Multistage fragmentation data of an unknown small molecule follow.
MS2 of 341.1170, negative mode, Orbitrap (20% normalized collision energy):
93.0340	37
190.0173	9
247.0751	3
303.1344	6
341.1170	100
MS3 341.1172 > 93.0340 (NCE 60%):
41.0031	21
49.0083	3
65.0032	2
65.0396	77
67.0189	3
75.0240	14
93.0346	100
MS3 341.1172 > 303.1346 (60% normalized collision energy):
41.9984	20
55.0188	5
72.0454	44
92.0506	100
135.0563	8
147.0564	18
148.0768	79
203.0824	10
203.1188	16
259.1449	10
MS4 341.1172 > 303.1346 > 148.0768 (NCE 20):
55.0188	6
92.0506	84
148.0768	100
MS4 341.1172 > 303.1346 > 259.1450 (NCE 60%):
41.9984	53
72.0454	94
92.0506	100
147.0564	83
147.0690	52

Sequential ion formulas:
C15H21N2O5S- -(C9H16N2O4S)-> C6H5O-
Adduct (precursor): [M-H]-. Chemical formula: C15H22N2O5S. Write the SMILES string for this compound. S(=O)(=O)(N(C)CCOc1ccccc1)N1CCC(C(=O)O)CC1.
